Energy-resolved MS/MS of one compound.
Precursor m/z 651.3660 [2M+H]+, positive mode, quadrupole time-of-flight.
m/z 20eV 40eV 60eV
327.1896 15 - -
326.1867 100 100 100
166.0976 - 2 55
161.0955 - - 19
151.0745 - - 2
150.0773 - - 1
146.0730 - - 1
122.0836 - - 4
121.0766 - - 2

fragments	326.1867 C19H24N3O2+, 166.0976 C8H12N3O+, 161.0955 C11H13O+
formula	C19H23N3O2
smiles	COc1ccc(C(NC(=O)c2ccnc(N(C)C)c2)C2CC2)cc1
